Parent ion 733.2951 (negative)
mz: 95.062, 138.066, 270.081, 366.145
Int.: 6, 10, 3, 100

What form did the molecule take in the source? [2M-H]-
Composition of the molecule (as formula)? C18H20F3N3O2
Structure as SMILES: Cc1[nH]nc(C(=O)NC2(c3cccc(C(F)(F)F)c3)CCOCC2)c1C
Compound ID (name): 4,5-dimethyl-N-{4-[3-(trifluoromethyl)phenyl]oxan-4-yl}-1H-pyrazole-3-carboxamide
MS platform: Bruker timsTOF Pro 2
Collision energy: 60 eV
Collision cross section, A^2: 256.3
